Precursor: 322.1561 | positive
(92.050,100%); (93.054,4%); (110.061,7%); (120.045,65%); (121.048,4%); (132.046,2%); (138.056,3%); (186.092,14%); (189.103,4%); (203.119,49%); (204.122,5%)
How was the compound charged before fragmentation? [M+H]+
Which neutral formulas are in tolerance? C12H24F4NO2P (+2.3 ppm), C19H19N3O2 (+3.4 ppm), C11H24ClN7S (-4.4 ppm), C11H23N5O4S (+5.4 ppm); 33 CHNOPSFCl formulas within 10 ppm
Molecular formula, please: C19H19N3O2
Product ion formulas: 203.119 C12H15N2O+; 189.103 C11H13N2O+; 186.092 C12H12NO+; 120.045 C7H6NO+; 110.061 C6H8NO+; 92.050 C6H6N+
Give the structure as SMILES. C1CCC(c2nc3ccccc3o2)N(C(=O)c2ccc(C)cn2)C1
What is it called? 2-[1-(5-methylpyridine-2-carbonyl)piperidin-2-yl]-1,3-benzoxazole
MS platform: Bruker timsTOF Pro 2
Collision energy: 40 eV
CCS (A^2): 177.0
